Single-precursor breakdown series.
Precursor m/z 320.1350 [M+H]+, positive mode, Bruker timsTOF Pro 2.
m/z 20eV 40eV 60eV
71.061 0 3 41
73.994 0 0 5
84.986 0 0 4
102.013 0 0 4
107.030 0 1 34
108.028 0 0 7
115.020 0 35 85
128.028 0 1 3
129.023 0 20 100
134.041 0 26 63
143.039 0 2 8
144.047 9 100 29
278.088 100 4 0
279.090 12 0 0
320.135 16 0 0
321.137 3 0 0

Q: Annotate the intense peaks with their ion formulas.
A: 278.088 C12H13FN5S+; 144.047 C4H8N4S+; 134.041 C8H5FN+; 107.030 C7H4F+
Q: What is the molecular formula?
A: C15H18FN5S
Q: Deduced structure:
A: c1(N(C)C)nnc(SCc2cc(C#N)ccc2F)n1C(C)C
Q: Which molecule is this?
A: 3-({[5-(dimethylamino)-4-(propan-2-yl)-4H-1,2,4-triazol-3-yl]sulfanyl}methyl)-4-fluorobenzonitrile
